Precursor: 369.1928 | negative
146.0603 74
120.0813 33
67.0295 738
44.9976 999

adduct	[M+HCOO]-
formula	C19H24N4O
fragments	120.0813 C8H10N-, 67.0295 C3H3N2-
smiles	C12CCC(CC(n3cccn3)C1)N2C(=O)Nc1ccc(C)c(C)c1
instrument	Orbitrap ID-X
collision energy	NCE 60%
